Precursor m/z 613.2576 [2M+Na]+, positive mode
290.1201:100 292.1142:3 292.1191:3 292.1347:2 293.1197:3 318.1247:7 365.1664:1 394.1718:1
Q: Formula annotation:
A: C14H21N3O2S
Q: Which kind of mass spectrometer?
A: Bruker timsTOF Pro 2
Q: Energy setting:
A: 20/40 eV combined
Q: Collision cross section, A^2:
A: 255.0
